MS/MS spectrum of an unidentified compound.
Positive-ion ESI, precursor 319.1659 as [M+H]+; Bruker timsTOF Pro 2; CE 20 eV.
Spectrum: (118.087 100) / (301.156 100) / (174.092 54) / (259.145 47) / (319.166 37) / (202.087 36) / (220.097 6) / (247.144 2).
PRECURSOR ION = C17H23N2O4+
FRAGMENTS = 301.156 C17H21N2O3+, 174.092 C11H12NO+, 118.087 C5H12NO2+
NEUTRAL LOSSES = H2O (water) to 301.156
FORMULA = C17H22N2O4
RDBE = 8
GROUPS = carboxylic acid, amide, lactam, benzene ring
NAME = 3-{N-ethyl-2-[4-(2-oxopyrrolidin-1-yl)phenyl]acetamido}propanoic acid
SMILES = CCN(CCC(=O)O)C(=O)Cc1ccc(N2CCCC2=O)cc1
